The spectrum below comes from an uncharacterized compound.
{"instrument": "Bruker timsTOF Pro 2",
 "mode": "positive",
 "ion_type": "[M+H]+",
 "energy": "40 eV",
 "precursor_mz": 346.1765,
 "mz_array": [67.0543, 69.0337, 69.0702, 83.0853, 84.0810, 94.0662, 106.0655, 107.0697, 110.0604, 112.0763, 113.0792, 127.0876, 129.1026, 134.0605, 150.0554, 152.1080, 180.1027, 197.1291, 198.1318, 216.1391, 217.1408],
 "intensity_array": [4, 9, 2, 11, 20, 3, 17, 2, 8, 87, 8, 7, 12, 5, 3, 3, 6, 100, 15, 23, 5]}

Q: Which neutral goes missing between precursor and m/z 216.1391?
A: C4H6N2O3
Q: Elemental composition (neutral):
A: C18H23N3O4
Q: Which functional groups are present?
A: amide, methoxy, nitrile, benzene ring, piperidine
Q: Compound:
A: 1-[4-(4-cyano-2-methoxyphenoxy)butanoyl]piperidine-4-carboxamide
Q: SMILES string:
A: COc1cc(C#N)ccc1OCCCC(=O)N1CCC(C(N)=O)CC1
